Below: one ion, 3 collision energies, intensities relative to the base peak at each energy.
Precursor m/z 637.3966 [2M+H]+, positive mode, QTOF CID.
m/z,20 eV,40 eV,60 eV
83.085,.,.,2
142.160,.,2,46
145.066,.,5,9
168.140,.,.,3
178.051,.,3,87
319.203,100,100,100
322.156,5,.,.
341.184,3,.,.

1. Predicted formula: C18H26N2O3
2. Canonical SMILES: CC(=O)Nc1ccc(O)c(C(=O)N2CCCC2CCC(C)C)c1
